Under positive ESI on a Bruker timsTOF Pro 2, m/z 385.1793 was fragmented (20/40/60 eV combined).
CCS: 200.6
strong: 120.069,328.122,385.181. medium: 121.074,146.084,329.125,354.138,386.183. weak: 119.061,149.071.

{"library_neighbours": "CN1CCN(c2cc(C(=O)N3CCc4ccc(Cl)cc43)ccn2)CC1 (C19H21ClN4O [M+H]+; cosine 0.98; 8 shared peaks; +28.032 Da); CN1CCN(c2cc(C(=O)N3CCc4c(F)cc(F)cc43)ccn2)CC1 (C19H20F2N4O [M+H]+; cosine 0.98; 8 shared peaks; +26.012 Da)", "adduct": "[M+H]+", "formula": "C21H25ClN4O", "neutral_losses": "CH5N (methylamine) to 354.138", "smiles": "C1N(C(=O)c2ccnc(N3CCN(C)CC3)c2)c2cccc(Cl)c2C1(C)C"}
